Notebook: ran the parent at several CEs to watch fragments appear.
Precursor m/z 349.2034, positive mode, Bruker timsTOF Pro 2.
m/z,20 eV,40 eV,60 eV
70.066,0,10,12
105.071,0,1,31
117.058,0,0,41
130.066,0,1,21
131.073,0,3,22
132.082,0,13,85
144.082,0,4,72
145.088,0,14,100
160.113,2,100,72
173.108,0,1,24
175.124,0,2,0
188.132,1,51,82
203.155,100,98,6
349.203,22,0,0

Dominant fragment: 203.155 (C13H19N2+) at low energy, 145.088 (C10H11N+) at high energy.
Name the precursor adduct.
[M+H]+
Q: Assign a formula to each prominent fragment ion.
203.155 C13H19N2+, 188.132 C12H16N2+, 173.108 C11H13N2+, 160.113 C11H14N+, 145.088 C10H11N+, 144.082 C10H10N+, 132.082 C9H10N+, 131.073 C9H9N+
Assigned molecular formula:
C21H24N4O
Predicted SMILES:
C1CN(Cc2nnc(-c3ccccc3)o2)CCN1c1cccc(C)c1C
Compound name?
1-(2,3-dimethylphenyl)-4-[(5-phenyl-1,3,4-oxadiazol-2-yl)methyl]piperazine
